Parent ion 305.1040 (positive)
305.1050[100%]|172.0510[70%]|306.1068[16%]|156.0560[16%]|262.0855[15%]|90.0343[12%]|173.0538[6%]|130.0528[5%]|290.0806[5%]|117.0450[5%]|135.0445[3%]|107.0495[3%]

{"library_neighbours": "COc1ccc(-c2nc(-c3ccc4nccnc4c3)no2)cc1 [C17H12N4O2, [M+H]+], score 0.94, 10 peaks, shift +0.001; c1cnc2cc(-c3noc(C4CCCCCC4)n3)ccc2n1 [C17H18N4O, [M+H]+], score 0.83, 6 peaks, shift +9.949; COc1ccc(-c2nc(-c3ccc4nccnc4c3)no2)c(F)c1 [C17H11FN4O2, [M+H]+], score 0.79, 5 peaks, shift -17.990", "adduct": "[M+H]+", "formula": "C17H12N4O2", "fragments": "290.0806 C16H10N4O2+, 130.0528 C8H6N2+, 117.0450 C7H5N2+", "groups": "methoxy, benzene ring", "smiles": "COc1cccc(-c2nc(-c3ccc4nccnc4c3)no2)c1", "instrument": "Bruker timsTOF Pro 2", "collision_energy": "stepped 20/40/60 eV", "ccs": "177.3"}
